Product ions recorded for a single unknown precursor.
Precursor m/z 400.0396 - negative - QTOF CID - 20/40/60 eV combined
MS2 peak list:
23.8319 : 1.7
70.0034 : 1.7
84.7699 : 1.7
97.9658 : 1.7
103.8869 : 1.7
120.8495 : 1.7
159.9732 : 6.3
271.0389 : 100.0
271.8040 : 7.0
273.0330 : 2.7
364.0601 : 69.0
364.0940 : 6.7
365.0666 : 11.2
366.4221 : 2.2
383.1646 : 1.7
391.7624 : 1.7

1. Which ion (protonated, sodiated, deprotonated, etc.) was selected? [M+Cl]-
2. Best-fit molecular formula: C17H17Cl2N3O2
3. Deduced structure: O=C(Nc1ccc(Cl)cc1Cl)C1CCCCN1C(=O)c1cc[nH]c1
